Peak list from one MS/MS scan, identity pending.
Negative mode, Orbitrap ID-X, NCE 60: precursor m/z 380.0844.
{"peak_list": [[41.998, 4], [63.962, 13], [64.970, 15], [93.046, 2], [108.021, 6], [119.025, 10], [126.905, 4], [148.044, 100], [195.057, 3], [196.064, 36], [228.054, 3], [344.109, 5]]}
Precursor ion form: [M+Cl]-. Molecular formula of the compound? C17H19N3O3S. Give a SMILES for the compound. O=C(Nc1cccnc1)c1cccc(S(=O)(=O)N2CCCCC2)c1.
